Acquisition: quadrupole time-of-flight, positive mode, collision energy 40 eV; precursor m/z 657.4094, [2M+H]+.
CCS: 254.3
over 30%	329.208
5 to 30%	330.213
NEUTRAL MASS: 328.2012
FORMULA: C17H24N6O
FRAGMENTS: 329.208 C17H25N6O+
RDBE: 9
